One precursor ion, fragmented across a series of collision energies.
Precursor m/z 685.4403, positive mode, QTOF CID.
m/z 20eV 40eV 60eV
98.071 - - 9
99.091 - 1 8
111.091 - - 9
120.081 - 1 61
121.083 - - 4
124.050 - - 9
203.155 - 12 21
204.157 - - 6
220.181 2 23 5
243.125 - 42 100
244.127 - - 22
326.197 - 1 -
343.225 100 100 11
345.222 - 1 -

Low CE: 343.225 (C18H27N6O+) most intense. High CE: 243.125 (C13H15N4O+) most intense.
Adduct: [2M+H]+
Fragments: 343.225 C18H27N6O+, 243.125 C13H15N4O+, 220.181 C13H22N3+, 203.155 C13H19N2+, 120.081 C8H10N+
Formula: C18H26N6O
Smiles: CN1CCN(Cc2ccc(CNC(=O)Nc3ccn(C)n3)cc2)CC1
Name: 3-(1-methyl-1H-pyrazol-3-yl)-1-({4-[(4-methylpiperazin-1-yl)methyl]phenyl}methyl)urea
